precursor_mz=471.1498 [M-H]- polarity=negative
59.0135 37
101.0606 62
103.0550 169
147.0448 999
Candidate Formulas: C11H25F4N8O6P (0.0 ppm), C14H31ClF2N4O7S (+0.2 ppm), C21H28O12 (-2.1 ppm), C26H27ClF2N2S (+4.1 ppm), C20H26F2N4O5S (-4.5 ppm); 166 CHNOPSFCl formulas within 5 ppm
Formula: C21H28O12
Fragments: 147.0448 C9H7O2-, 103.0550 C8H7-, 101.0606 C5H9O2-
Diagnostic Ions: 59.0135 = acetate or sugar cross-ring ion
Smiles: O=C(C=Cc1ccccc1)OC1C(CO)OC(CO)(OC2OC(CO)C(O)C(O)C2O)C1O
Instrument: Orbitrap ID-X
Collision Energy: NCE 60
